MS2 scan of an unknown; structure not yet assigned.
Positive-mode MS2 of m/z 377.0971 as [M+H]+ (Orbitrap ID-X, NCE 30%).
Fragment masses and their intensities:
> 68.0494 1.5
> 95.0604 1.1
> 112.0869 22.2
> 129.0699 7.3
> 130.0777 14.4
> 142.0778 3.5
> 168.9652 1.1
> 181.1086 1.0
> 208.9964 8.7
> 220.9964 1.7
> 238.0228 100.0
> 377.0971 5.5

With [M+H]+ as the ion type, we get M = 377.0971 - 1.0073 = 376.0898.
Allowing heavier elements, C17H21BrN4O fits at -0.1 ppm (RDBE 9).
Fragment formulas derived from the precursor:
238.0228 C11H13BrN+, loss of C6H9N3O
208.9964 C10H10Br+, loss of C7H12N4O
142.0778 C11H10+, loss of C6H12BrN4O
130.0777 C10H10+, loss of C7H12BrN4O
129.0699 C10H9+, loss of C7H13BrN4O
112.0869 C5H10N3+, loss of C12H12BrNO
Substructures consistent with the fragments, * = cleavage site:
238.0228 *CN1CCCC1c1cccc(Br)c1
208.9964 *CCCC(*)c1cccc(Br)c1
112.0869 *Nc1c(C)n[nH]c1C
The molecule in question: 2-[2-(3-bromophenyl)pyrrolidin-1-yl]-N-(3,5-dimethyl-1H-pyrazol-4-yl)acetamide (C17H21BrN4O), SMILES Cc1n[nH]c(C)c1NC(=O)CN1CCCC1c1cccc(Br)c1.
